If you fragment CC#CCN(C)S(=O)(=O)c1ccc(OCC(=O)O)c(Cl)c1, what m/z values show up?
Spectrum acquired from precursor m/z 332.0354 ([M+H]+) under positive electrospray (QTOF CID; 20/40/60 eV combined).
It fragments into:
280.0045:49[C9H11ClNO5S+] 248.9624:100[C8H6ClO5S+] 233.9990:9[C8H9ClNO3S+] 213.0068:14 193.0419:17 185.0004:14[C8H6ClO3+] 142.9901:52 138.9951:14[C7H4ClO+] 114.9950:15 111.0001:14[C6H4Cl+] 107.0131:10 82.0652:8[C5H8N+]
Ion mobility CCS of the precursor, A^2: 172.0
